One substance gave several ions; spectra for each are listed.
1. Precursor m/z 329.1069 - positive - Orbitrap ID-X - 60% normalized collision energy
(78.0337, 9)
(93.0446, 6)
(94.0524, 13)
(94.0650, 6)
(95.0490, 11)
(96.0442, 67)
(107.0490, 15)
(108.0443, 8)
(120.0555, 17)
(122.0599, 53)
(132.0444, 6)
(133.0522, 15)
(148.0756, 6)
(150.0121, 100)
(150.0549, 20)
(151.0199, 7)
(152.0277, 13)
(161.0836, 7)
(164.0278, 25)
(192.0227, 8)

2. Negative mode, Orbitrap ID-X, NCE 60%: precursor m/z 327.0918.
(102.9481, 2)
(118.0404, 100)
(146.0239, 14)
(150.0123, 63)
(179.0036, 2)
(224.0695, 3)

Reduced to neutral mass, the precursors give 328.0996 from 329.1069 as [M+H]+, 328.0991 from 327.0918 as [M-H]-.
What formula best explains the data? C16H16N4O2S. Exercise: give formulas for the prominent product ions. from the [M-H]- precursor, 118.0404 C6H4N3-. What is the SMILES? CCOc1ccc(NC(=O)CSc2nnc3ccccn23)cc1.
